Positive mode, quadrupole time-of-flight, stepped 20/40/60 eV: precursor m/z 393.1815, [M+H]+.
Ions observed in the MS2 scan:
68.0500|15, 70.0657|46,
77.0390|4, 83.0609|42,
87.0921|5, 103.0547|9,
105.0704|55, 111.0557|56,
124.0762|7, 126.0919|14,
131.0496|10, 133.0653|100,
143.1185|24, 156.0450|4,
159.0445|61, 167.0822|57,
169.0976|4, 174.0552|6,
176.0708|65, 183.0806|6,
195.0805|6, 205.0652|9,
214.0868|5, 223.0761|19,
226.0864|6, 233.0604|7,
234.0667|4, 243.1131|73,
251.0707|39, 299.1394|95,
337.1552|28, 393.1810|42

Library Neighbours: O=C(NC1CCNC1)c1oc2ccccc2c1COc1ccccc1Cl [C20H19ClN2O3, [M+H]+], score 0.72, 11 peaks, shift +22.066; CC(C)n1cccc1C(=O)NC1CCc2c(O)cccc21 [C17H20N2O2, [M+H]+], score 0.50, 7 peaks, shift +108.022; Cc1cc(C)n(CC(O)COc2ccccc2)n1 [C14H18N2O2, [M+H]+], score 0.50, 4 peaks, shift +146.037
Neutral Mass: 392.1736
Candidate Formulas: C23H24N2O4 (+1.6 ppm), C13H30FN2O8P (+4.7 ppm), C16H31ClF2O6 (-8.9 ppm); 110 CHNOPSFCl formulas within 10 ppm
Formula: C23H24N2O4
Smiles: CCC(=O)N1CCC(NC(=O)c2oc3ccccc3c2COc2ccccc2)C1
